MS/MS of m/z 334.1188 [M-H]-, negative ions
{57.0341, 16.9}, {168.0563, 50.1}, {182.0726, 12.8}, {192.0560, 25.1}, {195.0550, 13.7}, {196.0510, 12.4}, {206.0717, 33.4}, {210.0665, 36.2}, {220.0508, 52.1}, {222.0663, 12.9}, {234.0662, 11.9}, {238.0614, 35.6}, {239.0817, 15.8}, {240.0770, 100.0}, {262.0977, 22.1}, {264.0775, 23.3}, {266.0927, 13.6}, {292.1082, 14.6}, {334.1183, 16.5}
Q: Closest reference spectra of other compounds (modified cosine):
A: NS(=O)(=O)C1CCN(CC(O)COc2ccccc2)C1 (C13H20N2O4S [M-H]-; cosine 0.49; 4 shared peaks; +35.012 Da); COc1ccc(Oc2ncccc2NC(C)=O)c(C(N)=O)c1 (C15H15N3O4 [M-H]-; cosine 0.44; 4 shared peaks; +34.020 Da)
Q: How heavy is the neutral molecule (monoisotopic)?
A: 335.1270
Q: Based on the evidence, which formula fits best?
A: C19H17N3O3
Q: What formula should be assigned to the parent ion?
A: C19H16N3O3-
Q: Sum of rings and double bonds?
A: 13
Q: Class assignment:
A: Organoheterocyclic compounds > Diazanaphthalenes > Benzodiazines
Q: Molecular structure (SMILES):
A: Cc1ccc(CNc2ncnc3ccc(-c4ccc(CO)o4)cc23)o1
Q: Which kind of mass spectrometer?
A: Orbitrap ID-X
Q: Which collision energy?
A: NCE 45
